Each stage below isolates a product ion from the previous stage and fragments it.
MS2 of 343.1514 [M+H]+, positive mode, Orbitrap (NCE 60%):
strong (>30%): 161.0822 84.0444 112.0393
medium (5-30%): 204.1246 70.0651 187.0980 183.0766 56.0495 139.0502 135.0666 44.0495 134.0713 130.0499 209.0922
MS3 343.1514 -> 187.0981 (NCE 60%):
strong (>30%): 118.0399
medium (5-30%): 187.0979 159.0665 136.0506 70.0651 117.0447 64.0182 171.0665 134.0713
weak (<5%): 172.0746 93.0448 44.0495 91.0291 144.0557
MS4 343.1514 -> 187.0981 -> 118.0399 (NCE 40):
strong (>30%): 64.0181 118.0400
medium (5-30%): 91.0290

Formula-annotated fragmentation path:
C16H19N6O3+ -(C6H8N2O3)-> C10H11N4+ -(C4H7N)-> C6H4N3+
FORMULA: C16H18N6O3
SMILES: O=C(CN1C(=O)CCC1=O)N1CCN(c2ncnc3[nH]ccc23)CC1
